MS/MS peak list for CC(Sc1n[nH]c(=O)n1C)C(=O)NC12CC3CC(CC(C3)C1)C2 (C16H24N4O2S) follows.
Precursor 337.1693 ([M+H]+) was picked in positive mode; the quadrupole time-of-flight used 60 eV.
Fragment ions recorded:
158.039 (4, C5H8N3OS+), 135.117 (100, C10H15+), 107.086 (9, C8H11+), 93.072 (6), 93.069 (25, C7H9+), 91.052 (8), 79.054 (18, C6H7+), 77.040 (4)
